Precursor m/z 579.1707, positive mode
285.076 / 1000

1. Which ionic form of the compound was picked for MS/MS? [M+H]+
2. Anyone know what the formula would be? C27H30O14
3. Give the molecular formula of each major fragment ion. 285.076 C16H13O5+
4. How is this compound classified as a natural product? Shikimates and Phenylpropanoids / Flavonoids
5. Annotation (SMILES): COc1cc(OC2OC(COC3OCC(O)C(O)C3O)C(O)C(O)C2O)c2c(=O)cc(-c3ccc(O)cc3)oc2c1
6. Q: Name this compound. Yuankanin
7. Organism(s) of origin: Daphne pedunculata, Daphne gnidium, Daphne feddei, Daphne esquirolii, among others
8. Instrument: Orbitrap ID-X
9. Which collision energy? NCE 15%
